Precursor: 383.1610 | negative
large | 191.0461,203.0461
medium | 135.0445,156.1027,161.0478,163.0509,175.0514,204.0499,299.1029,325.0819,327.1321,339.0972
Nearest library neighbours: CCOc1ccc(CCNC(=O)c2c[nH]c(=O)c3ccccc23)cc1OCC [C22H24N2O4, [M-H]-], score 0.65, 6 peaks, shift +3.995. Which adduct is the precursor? [M-H]-. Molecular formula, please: C21H24N2O5. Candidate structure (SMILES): CCOc1ccc(CCNC(=O)c2ccc3c(c2)OCC(=O)N3)cc1OCC. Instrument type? Bruker timsTOF Pro 2. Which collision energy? 40 eV. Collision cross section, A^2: 203.0.
